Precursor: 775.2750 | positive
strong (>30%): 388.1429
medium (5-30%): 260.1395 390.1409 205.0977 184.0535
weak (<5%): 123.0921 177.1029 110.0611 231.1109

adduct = [2M+H]+
formula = C20H22ClN3O3
precursor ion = C40H45Cl2N6O6+
smiles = c1ccncc1N(CC)C(=O)C1CC(=O)N(CCOc2ccccc2Cl)C1
instrument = Bruker timsTOF Pro 2
collision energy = stepped 20/40/60 eV
ccs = 262.5
